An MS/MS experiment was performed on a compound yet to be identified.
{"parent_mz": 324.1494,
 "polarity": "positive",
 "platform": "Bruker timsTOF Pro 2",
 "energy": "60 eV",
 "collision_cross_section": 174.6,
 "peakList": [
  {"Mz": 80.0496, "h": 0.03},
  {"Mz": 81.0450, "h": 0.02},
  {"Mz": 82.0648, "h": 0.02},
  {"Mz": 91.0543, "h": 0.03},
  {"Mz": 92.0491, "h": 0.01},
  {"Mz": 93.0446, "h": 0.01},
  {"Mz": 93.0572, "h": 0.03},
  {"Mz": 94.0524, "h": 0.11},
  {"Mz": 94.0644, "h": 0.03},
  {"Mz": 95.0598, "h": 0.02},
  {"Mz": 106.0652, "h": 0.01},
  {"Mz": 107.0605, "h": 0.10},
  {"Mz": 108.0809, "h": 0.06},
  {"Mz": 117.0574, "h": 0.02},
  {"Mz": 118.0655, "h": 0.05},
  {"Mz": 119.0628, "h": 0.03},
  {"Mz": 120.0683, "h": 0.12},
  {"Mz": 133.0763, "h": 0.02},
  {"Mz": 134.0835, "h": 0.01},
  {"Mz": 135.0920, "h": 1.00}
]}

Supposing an [M+H]+ ion, M works out to 324.1494 - 1.0073 = 323.1421 Da.
Q: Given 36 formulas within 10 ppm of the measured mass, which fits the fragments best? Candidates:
C12H15F2N9 +0.9 ppm, 95%
C14H21N5O2S +1.6 ppm, 93%
C9H16F3N9O -2.7 ppm, 95%
C14H18FN5O3 +8.5 ppm, 95%
On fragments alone C14H21N5O2S and C12H15F2N9 are a draw. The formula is C14H21N5O2S (+1.6 ppm, RDBE 7).
Diagnostic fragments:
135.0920 C8H11N2+, loss of C6H11N3O2S
120.0683 C7H8N2+, loss of C7H14N3O2S
118.0655 C8H8N+, loss of C6H14N4O2S
107.0605 C6H7N2+, loss of C8H15N3O2S
94.0524 C5H6N2+, loss of C9H16N3O2S
93.0572 C6H7N+, loss of C8H15N4O2S
80.0496 C5H6N+, loss of C9H16N4O2S
Structural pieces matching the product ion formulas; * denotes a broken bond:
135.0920 *Cc1cn2c(n1)CCCC2
120.0683 *c1cn2c(n1)CCCC2
94.0524 *c1cn(C)c(C)n1
Identified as Cc1nc(S(=O)(=O)N(C)Cc2cn3c(n2)CCCC3)cn1C (molecular formula C14H21N5O2S).
